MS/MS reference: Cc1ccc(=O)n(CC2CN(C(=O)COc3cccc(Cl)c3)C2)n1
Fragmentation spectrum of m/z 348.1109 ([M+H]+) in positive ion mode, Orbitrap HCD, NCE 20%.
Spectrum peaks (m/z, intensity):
70.065 3 C4H8N+
82.065 4 C5H8N+
111.055 21 C5H7N2O+
151.087 7 C8H11N2O+
163.087 29 C9H11N2O+
181.097 3
238.063 32 C12H13ClNO2+
348.111 100 C17H19ClN3O3+
